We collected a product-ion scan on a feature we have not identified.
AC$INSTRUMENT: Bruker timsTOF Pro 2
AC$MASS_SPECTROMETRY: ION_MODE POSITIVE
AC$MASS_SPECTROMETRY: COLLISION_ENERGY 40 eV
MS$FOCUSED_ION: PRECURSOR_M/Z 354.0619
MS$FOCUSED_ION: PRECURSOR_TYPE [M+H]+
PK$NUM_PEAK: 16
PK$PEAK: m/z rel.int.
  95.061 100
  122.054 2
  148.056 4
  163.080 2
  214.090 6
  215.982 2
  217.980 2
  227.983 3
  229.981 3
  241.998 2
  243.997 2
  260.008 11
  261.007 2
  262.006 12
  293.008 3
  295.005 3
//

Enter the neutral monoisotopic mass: 353.0539. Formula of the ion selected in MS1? C15H18BrFN3O+. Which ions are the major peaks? 293.008 C13H11BrFN2+; 260.008 C10H12BrFNO+; 214.090 C13H11FN2+; 148.056 C9H7FN+; 95.061 C5H7N2+. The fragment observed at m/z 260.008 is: C10H12BrFNO+. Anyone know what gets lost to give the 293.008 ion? C2H7NO. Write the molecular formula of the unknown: C15H17BrFN3O. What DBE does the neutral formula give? 8. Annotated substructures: tertiary amine; benzene ring; morpholine; pyrazole; aryl fluoride; aryl bromide. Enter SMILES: Cc1cc(CN2CCOC(c3ccc(F)c(Br)c3)C2)n[nH]1.
